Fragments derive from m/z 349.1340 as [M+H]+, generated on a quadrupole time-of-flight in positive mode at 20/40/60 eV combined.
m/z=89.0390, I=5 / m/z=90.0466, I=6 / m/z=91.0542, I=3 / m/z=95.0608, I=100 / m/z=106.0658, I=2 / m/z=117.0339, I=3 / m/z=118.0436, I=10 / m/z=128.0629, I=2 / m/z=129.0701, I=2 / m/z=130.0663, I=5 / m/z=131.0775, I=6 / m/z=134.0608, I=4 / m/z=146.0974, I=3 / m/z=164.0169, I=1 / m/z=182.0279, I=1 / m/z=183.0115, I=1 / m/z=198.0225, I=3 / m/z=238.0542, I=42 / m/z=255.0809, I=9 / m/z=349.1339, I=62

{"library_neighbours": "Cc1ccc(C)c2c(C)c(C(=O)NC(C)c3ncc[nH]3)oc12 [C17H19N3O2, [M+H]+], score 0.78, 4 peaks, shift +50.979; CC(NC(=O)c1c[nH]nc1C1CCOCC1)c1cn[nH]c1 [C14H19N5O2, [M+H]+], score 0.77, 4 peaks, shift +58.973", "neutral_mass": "348.1256", "candidate_formulas": "C13H27ClFO5P (-0.4 ppm), C12H19F2N6O2P (-2.3 ppm), C16H26ClO4P (+2.9 ppm), C16H20N4O3S (+3.2 ppm), C13H26F2O4S2 (+7.7 ppm); 86 CHNOPSFCl formulas within 10 ppm", "formula": "C16H20N4O3S", "name": "5-(cyclopropylsulfamoyl)-N-[(1R)-1-(1H-imidazol-2-yl)ethyl]-2-methylbenzamide", "smiles": "Cc1ccc(S(=O)(=O)NC2CC2)cc1C(=O)NC(C)c1ncc[nH]1"}
